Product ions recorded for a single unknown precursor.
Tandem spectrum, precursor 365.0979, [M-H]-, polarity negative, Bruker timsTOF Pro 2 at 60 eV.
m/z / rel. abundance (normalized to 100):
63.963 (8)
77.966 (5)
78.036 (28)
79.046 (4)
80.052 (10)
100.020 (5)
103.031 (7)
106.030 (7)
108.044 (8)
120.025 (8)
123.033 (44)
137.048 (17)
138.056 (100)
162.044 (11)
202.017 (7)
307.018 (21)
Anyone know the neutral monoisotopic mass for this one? 366.1050. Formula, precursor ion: C17H18FN2O4S-. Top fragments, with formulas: 138.056 C7H8NO2-; 137.048 C7H7NO2-; 63.963 O2S-. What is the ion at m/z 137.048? C7H7NO2-. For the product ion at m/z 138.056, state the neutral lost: C10H10FNO2S. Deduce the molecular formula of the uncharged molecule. C17H19FN2O4S. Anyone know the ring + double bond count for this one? 9. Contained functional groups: ester, methoxy, sulfonamide, benzene ring, aryl fluoride. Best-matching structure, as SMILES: COC(=O)c1cc(S(=O)(=O)NC2(c3ccc(F)cc3)CCC2)cn1C. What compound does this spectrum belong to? methyl 4-{[1-(4-fluorophenyl)cyclobutyl]sulfamoyl}-1-methyl-1H-pyrrole-2-carboxylate.
